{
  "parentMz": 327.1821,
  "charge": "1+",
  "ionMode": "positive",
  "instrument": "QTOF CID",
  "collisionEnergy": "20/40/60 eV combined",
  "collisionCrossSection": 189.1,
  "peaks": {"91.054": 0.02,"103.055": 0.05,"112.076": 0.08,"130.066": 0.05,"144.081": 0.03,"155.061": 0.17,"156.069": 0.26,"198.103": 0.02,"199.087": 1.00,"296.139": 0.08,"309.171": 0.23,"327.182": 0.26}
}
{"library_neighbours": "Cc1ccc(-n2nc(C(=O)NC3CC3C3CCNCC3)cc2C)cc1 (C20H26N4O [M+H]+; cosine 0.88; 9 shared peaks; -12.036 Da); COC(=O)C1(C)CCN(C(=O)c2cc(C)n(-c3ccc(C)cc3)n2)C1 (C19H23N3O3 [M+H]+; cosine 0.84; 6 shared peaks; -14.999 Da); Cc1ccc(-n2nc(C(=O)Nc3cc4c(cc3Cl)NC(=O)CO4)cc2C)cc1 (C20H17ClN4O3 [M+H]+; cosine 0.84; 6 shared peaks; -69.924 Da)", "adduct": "[M+H]+", "candidate_formulas": "C18H22N4O2 (+1.7 ppm), C16H27N2O3P (-3.4 ppm), C13H23ClN8 (+4.3 ppm), C16H21F3N4 (+9.2 ppm); 34 CHNOPSFCl formulas within 10 ppm", "formula": "C18H22N4O2", "precursor_ion": "C18H23N4O2+", "fragments": "309.171 C18H21N4O+, 199.087 C12H11N2O+, 156.069 C10H8N2+, 155.061 C10H7N2+, 112.076 C6H10NO+", "smiles": "Cc1ccc(-n2nc(C(=O)NC3CCC(=O)N(C)C3)cc2C)cc1"}
